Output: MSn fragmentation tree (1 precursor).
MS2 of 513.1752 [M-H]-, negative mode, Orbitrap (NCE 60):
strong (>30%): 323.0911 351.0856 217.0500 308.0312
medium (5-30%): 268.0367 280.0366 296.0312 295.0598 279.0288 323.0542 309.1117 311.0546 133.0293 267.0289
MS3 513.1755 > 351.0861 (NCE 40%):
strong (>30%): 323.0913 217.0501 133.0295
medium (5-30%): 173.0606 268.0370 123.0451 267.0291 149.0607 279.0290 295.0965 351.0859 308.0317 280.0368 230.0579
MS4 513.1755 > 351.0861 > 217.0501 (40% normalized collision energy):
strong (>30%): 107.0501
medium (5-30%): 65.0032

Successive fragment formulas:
C27H29O10- -(C7H14O4)-> C20H15O6-
formula	C27H30O10
class	Flavonoids / Flavonoid glycosides
np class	Shikimates and Phenylpropanoids; Flavonoids
smiles	COc1ccc(-c2oc3c(CC=C(C)C)c(O)cc(O)c3c(=O)c2OC2OC(C)C(O)C(O)C2O)cc1
name	Baohuoside I
main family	Berberidaceae
